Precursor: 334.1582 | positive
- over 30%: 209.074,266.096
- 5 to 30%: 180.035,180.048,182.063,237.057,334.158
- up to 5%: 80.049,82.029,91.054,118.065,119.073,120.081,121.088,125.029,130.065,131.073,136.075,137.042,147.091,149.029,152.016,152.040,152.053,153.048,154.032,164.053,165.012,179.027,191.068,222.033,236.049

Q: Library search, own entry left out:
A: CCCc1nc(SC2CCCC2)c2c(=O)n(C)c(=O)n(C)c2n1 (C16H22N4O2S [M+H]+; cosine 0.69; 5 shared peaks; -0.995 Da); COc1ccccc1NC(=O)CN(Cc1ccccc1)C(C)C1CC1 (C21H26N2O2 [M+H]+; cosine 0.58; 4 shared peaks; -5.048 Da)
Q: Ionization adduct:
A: [M+H]+
Q: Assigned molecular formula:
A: C17H23N3O2S
Q: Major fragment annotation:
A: 266.096 C12H16N3O2S+, 237.057 C10H11N3O2S+, 236.049 C10H10N3O2S+
Q: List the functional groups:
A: thioether; pyridine; pyrimidine
Q: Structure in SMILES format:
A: CCCc1cnc2c(c1SC1CCCC1)c(=O)n(C)c(=O)n2C
Q: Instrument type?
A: Orbitrap ID-X, MSn scans merged into one pseudo-MS2
Q: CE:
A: merged NCE 20/30/40/60
